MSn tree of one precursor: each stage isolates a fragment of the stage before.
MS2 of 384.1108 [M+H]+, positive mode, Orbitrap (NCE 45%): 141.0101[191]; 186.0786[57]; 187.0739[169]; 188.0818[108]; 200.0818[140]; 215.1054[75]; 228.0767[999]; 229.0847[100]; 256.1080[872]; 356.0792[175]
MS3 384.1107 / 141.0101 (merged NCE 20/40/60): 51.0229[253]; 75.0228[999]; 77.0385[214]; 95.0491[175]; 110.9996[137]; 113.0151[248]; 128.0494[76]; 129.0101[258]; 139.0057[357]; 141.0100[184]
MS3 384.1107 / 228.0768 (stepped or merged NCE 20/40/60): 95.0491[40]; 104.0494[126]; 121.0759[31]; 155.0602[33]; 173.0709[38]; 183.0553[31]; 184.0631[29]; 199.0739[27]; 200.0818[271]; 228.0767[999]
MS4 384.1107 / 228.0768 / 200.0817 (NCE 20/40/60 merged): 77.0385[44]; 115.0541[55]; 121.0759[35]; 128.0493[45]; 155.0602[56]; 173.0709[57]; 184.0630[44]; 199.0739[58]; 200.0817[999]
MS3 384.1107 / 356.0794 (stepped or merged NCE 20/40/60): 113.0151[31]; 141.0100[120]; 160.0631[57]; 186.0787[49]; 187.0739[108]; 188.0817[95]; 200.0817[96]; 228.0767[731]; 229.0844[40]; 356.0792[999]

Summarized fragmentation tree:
C20H19ClN3O3+, minus C13H13N3O2 gives C7H6ClO+
C20H19ClN3O3+, minus C8H9ClO gives C12H10N3O2+, minus CO gives C11H10N3O+
C20H19ClN3O3+, minus C2H4 gives C18H15ClN3O3+
Question: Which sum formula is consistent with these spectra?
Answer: C20H18ClN3O3
Question: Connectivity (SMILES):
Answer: c1c(NC(=O)COc2ccc(Cl)cc2)cccc1-c1ccc(OCC)nn1
